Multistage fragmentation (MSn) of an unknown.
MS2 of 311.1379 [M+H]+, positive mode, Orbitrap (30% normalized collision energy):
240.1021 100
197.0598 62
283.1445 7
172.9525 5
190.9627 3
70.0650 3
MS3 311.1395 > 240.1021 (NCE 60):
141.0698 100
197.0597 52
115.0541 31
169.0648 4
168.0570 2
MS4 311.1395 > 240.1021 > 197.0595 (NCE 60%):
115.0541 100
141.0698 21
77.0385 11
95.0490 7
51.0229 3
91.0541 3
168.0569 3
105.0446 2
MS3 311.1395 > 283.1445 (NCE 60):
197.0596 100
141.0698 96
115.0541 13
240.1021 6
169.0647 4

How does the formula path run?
C18H19N2O3+ -(C3H5NO)-> C15H14NO2+ -(C2H5N)-> C13H9O2+
C18H19N2O3+ -(CO)-> C17H19N2O2+
What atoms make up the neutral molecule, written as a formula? C18H18N2O3. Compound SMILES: CC1C(=O)NCCN1C(=O)c1ccc(Oc2ccccc2)cc1.
